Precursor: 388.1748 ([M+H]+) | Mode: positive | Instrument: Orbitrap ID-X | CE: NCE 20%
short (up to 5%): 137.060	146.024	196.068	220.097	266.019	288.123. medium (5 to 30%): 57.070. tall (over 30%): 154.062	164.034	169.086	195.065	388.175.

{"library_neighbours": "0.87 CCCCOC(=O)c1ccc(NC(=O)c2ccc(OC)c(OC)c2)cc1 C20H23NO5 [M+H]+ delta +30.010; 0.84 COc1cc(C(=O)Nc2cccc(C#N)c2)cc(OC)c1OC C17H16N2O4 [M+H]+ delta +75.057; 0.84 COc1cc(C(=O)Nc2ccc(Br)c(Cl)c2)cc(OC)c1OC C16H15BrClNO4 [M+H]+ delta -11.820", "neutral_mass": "387.1682", "formula": "C21H25NO6", "smiles": "c1c(C(=O)Nc2ccc(C(=O)OCC(C)C)cc2)cc(OC)c(OC)c1OC"}
